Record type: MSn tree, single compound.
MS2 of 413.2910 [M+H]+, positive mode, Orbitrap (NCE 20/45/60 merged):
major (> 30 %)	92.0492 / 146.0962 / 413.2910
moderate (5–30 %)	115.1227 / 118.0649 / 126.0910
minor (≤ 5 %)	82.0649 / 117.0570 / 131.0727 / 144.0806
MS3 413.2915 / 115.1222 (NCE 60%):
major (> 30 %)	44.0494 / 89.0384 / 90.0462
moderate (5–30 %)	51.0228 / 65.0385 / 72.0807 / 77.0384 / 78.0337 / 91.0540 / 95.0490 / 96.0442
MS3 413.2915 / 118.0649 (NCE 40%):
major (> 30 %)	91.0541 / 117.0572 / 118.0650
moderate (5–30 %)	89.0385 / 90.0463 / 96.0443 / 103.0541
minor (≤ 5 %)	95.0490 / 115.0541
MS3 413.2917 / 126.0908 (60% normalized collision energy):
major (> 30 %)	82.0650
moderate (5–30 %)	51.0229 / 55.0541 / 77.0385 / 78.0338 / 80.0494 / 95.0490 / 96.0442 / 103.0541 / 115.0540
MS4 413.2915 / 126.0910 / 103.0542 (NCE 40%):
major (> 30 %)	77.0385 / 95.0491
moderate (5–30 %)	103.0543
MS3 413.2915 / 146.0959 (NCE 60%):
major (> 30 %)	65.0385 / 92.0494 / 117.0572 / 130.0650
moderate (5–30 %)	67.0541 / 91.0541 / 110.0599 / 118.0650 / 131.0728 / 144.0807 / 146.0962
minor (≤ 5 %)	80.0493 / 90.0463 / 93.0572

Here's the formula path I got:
C24H37N4O2+, minus C18H22N2O2 gives C6H15N2+
C24H37N4O2+, minus C16H29N3O2 gives C8H8N+
C24H37N4O2+, minus C17H25N3O gives C7H12NO+
C24H37N4O2+, minus C14H25N3O2 gives C10H12N+
Empirical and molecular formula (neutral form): C24H36N4O2. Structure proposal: CCN1CCN(C(=O)CC2CCN(C(=O)C3(c4cccnc4)CCCC3)CC2)CC1.
